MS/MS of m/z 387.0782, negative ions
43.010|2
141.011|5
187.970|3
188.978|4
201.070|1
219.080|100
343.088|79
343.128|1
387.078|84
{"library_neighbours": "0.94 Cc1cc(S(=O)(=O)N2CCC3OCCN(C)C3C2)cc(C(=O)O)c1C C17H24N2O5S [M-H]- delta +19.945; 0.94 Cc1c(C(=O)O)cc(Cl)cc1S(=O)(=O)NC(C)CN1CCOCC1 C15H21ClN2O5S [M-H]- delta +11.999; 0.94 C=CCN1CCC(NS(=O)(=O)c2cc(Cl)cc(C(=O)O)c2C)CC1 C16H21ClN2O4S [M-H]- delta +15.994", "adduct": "[M-H]-", "neutral_mass": "388.0860", "formula": "C16H21ClN2O5S", "neutral_losses": "CO2 (carbon dioxide) to 343.088", "rdbe": "7", "smiles": "Cc1c(Cl)cc(C(=O)O)cc1S(=O)(=O)NCC1(N2CCOCC2)CC1", "instrument": "Orbitrap ID-X", "collision_energy": "20% (normalized)"}
